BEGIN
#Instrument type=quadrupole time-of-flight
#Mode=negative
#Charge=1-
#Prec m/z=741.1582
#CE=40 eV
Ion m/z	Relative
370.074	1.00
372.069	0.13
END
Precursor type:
[2M-H]-
Identify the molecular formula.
C14H18ClN5O3S
Which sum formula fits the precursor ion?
C28H35Cl2N10O6S2-
Major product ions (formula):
370.074 C14H17ClN5O3S-
